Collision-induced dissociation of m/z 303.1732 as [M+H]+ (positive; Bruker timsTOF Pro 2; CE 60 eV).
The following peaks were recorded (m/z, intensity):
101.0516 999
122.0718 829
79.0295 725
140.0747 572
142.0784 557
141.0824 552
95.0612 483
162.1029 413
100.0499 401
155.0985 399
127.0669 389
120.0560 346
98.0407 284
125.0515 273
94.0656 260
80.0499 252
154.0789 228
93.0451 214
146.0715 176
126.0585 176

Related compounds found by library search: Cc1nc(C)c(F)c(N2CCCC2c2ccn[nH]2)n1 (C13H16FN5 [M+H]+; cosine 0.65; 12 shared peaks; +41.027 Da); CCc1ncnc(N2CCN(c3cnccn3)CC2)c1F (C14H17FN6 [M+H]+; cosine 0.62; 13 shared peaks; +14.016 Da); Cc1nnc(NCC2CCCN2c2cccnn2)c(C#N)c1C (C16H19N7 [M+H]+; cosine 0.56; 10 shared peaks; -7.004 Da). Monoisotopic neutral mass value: 302.1655. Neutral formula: C15H19FN6. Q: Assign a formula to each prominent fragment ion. 142.0784 C6H9FN3+; 122.0718 C6H8N3+; 79.0295 C4H3N2+. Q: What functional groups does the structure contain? piperazine; pyrimidine; aryl fluoride. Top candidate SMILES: Cc1nc(C)c(F)c(N2CCN(c3cnccn3)C(C)C2)n1.
